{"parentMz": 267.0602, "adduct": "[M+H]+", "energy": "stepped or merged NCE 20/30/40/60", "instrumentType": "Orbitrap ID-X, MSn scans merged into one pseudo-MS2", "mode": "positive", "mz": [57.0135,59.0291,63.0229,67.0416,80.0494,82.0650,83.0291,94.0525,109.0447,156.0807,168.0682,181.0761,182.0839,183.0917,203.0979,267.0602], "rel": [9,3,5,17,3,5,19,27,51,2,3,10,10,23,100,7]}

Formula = C12H11FN2O2S
Rdbe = 8
Groups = sulfonamide; benzene ring; pyridine; aryl fluoride
Smiles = O=S(=O)(Cc1ccc(F)cc1)Nc1cccnc1
Name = 1-(4-fluorophenyl)-N-(pyridin-3-yl)methanesulfonamide
